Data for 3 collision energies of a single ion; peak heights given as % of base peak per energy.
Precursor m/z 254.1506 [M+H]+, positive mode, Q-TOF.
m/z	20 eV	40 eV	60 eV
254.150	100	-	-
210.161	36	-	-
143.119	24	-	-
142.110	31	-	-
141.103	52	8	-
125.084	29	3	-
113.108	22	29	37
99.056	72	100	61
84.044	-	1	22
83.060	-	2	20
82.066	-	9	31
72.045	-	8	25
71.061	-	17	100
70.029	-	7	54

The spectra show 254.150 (C12H20N3O3+) as the strongest signal at low energy, with 71.061 (C3H7N2+) taking its place at high energy.
What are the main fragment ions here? 210.161 C11H20N3O+; 143.119 C7H15N2O+; 142.110 C7H14N2O+; 141.103 C7H13N2O+; 125.084 C7H11NO+; 113.108 C6H13N2+; 99.056 C4H7N2O+; 84.044 C4H6NO+. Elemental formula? C12H19N3O3. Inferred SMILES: CCCc1nn(C2CCN(C(C)C)C2=O)c(=O)o1.
